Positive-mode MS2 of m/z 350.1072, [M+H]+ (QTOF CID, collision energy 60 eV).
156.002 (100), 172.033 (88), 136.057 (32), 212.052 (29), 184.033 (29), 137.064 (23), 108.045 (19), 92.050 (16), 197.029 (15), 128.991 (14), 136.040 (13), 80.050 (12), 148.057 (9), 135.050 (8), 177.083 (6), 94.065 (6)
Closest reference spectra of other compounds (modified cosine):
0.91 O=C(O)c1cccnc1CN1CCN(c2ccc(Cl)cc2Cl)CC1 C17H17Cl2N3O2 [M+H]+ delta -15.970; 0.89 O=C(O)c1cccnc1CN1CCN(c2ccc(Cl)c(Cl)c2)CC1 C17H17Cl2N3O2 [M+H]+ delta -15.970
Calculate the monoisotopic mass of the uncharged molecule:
349.0993
Give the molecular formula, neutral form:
C17H17ClFN3O2
Note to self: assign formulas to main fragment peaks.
197.029 C9H7ClFN2+; 184.033 C9H8ClFN+; 172.033 C8H8ClFN+; 156.002 C7H4ClFN+; 137.064 C8H8FN+; 136.057 C8H7FN+; 128.991 C6H3ClF+; 108.045 C6H6NO+
To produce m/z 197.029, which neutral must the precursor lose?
C8H11NO2
Identify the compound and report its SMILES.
O=C(O)c1cccnc1CN1CCN(c2ccc(F)cc2Cl)CC1
Give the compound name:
2-{[4-(2-chloro-4-fluorophenyl)piperazin-1-yl]methyl}pyridine-3-carboxylic acid
